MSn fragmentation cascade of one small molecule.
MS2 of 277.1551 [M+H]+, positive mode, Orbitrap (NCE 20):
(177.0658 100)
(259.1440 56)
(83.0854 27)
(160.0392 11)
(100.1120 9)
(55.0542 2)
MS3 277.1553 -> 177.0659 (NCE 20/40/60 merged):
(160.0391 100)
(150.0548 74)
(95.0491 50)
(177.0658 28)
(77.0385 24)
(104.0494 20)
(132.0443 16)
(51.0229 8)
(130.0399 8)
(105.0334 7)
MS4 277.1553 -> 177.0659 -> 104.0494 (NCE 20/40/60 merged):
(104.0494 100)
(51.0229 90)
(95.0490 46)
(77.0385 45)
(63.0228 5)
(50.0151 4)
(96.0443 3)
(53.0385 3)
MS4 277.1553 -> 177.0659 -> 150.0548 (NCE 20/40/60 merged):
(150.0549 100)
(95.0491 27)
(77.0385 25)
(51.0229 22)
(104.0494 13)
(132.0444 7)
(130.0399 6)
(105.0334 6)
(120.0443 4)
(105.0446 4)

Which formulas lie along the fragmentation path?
C15H21N2O3+ -(C6H12O)-> C9H9N2O2+ -(C2H3NO2)-> C7H6N+
C15H21N2O3+ -(C6H12O)-> C9H9N2O2+ -(CHN)-> C8H8NO2+
{"formula": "C15H20N2O3", "smiles": "c12ccccc1c(CC(=O)NC(C)(C)C(C)(C)O)no2"}
